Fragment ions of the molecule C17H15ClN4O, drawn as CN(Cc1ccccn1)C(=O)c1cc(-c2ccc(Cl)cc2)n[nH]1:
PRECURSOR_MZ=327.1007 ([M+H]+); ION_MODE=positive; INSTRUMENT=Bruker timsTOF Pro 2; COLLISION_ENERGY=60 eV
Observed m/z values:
"mass","Intensity"
"80.049","9"
"92.050","20"
"111.000","8"
"112.007","4"
"114.034","4"
"114.047","9"
"115.041","3"
"123.000","16"
"123.092","3"
"142.053","3"
"149.016","15"
"150.011","100"
"177.022","7"
"204.081","3"
"205.017","27"
CCS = 180.9
